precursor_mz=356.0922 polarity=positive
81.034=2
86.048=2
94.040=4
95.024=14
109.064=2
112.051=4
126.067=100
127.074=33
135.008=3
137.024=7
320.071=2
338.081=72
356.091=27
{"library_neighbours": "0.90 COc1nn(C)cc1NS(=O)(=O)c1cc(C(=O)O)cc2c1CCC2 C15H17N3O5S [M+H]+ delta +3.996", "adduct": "[M+H]+", "candidate_formulas": "C14H17N3O6S (+3.1 ppm), C8H15F5N5O3P (+4.7 ppm), C16H22NO2PS2 (+5.5 ppm), C11H18F5NO4S (-7.7 ppm), C17H11F2N5O2 (-8.9 ppm); 108 CHNOPSFCl formulas within 10 ppm", "formula": "C14H17N3O6S", "fragments": "338.081 C14H16N3O5S+; 137.024 C7H5O3+; 126.067 C5H8N3O+; 112.051 C4H6N3O+; 95.024 C4H3N2O+", "smiles": "CCOc1ccc(S(=O)(=O)Nc2cn(C)nc2OC)cc1C(=O)O", "name": "2-ethoxy-5-[(3-methoxy-1-methyl-1H-pyrazol-4-yl)sulfamoyl]benzoic acid", "instrument": "Bruker timsTOF Pro 2", "collision_energy": "20/40/60 eV combined", "ccs": "175.4"}
